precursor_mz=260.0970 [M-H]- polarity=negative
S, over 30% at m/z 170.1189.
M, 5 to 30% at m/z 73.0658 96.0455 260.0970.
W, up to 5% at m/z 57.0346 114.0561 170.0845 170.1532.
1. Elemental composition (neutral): C11H19NO4S
2. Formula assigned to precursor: C11H18NO4S-
3. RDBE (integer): 3
4. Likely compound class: Organic acids and derivatives > Carboxylic acids and derivatives
5. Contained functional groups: carboxylic acid, carbamate, thioether
6. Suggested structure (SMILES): CC(C)(C)OC(=O)N1CSC(C)(C)C1C(=O)O
7. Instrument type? Orbitrap ID-X
8. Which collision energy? 20% (normalized)
